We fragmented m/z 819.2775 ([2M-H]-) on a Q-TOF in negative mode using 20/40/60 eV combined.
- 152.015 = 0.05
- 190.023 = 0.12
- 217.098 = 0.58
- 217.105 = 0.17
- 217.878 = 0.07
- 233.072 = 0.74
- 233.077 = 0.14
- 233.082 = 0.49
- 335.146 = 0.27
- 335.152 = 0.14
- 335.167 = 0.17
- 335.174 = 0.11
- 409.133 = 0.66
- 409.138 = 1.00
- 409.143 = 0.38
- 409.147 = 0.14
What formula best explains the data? C21H22N4O3S. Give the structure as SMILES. C(N)(=O)c1ccc(NC(=O)CSc2nc3ccccc3c(=O)n2CC(C)C)cc1.
